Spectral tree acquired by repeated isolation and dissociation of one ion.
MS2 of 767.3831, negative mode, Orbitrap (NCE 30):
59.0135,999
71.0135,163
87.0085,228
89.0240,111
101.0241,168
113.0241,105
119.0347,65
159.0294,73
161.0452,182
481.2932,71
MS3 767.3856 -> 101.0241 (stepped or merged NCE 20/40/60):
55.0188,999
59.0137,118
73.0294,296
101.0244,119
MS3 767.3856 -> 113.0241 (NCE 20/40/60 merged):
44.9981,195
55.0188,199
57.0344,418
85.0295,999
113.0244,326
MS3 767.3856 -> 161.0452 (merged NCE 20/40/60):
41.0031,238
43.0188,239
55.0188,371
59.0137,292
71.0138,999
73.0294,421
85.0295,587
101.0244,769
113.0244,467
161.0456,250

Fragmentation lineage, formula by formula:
C39H59O15- -(C35H54O12)-> C4H5O3-
C39H59O15- -(C34H54O12)-> C5H5O3-
C39H59O15- -(C33H50O10)-> C6H9O5-
ADDUCT: [M+HCOO]-
FORMULA: C38H58O13
SMILES: CC(=O)OC(C)(C)CCC(=O)C(C)(O)C1C(O)CC2(C)C3CC=C4C(CC(OC5OC(CO)C(O)C(O)C5O)C(=O)C4(C)C)C3(C)C(=O)CC12C
NAME: Arvenin II
MAIN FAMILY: Cucurbitaceae
